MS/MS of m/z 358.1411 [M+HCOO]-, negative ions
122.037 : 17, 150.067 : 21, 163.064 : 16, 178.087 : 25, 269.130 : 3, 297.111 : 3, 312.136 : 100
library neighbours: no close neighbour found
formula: C17H19N3O3
fragments: 312.136 C17H18N3O3-, 178.087 C10H12NO2-, 150.067 C7H8N3O-
smiles: c1ccncc1CNC(=O)NC1COc2c(cccc2OC)C1
instrument: Bruker timsTOF Pro 2
collision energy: 20/40/60 eV combined
ccs: 201.5
